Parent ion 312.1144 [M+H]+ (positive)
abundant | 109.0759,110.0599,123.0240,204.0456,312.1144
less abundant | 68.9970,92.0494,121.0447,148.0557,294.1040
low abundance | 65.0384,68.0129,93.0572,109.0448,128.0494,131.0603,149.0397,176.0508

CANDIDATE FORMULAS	C17H14FN3O2 (+0.4 ppm), C9H18FN5O4S (+2.5 ppm), C12H14F5N3O (+4.6 ppm), C9H21N5O3S2 (-4.7 ppm); 22 CHNOPSFCl formulas within 5 ppm
FORMULA	C17H14FN3O2
PRECURSOR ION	C17H15FN3O2+
FRAGMENTS	294.1040 C17H13FN3O+; 204.0456 C11H7FNO2+; 148.0557 C9H7FN+; 131.0603 C8H7N2+; 109.0759 C6H9N2+; 109.0448 C7H6F+; 92.0494 C6H6N+
DIAGNOSTIC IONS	109.0448 = fluorobenzyl
GROUPS	amide, benzene ring, pyridine, aryl fluoride
SMILES	O=C(Cc1cc(-c2ccccc2F)on1)NCc1ccccn1
INSTRUMENT	Orbitrap ID-X
COLLISION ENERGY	NCE 20/30/60 merged
